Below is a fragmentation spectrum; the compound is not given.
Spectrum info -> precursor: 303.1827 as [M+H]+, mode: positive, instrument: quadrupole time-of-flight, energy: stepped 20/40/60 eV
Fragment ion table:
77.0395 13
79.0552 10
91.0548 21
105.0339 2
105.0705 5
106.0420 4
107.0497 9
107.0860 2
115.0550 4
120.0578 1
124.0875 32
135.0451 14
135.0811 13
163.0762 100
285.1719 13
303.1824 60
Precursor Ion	C16H23N4O2+
Neutral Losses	H2O (water) to 285.1719
Formula	C16H22N4O2
Groups	amide; benzene ring
Smiles	CCOc1cc(C(=O)NCC(C)c2nncn2C)ccc1C
